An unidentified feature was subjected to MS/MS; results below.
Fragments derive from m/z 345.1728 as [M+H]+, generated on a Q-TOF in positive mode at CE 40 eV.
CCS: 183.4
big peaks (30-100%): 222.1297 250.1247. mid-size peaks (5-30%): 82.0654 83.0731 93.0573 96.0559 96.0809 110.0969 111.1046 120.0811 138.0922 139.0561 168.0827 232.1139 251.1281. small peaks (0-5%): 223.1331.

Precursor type [M+H]+; M(neutral) = 345.1728 - 1.0073 = 344.1655 Da.
Entry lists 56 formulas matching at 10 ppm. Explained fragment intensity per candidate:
C11H21FN10S 0.0 ppm, 100%
C18H21FN4O2 +1.9 ppm, 100%
C18H24N4OS -4.5 ppm, 100%
C21H20N4O +5.3 ppm, 100%
While C18H21FN4O2 and C21H20N4O explain an equal share of the peaks, the assignment goes to C18H21FN4O2 (+1.9 ppm, RDBE 10).
Working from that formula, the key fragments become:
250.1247 C14H17FNO2+, loss of C4H5N3
222.1297 C13H17FNO+, loss of C5H5N3O
111.1046 C7H13N+, loss of C11H9FN3O2
96.0809 C6H10N+, loss of C12H12FN3O2
96.0559 C4H6N3+, loss of C14H16FNO2
Structural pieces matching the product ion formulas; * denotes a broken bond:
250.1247 *C(=O)C1CCN(CCOc2cccc(F)c2)CC1
222.1297 *C1CCN(CCOc2cccc(F)c2)CC1
111.1046 *CCN1CCC(*)CC1
96.0809 *CN1CCC(*)CC1
Taken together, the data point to O(CCN1CCC(C(=O)Nc2ncccn2)CC1)c1cccc(F)c1 (C18H21FN4O2).
